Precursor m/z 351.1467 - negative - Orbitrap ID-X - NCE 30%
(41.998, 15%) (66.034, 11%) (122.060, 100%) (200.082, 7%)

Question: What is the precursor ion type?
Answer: [M-H]-
Question: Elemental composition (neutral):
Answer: C19H20N4O3
Question: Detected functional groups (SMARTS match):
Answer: amide; alcohol; benzene ring; pyrazole
Question: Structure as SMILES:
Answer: O=C(NCC(O)c1ccc(-n2cccn2)cc1)c1noc2c1CCCC2
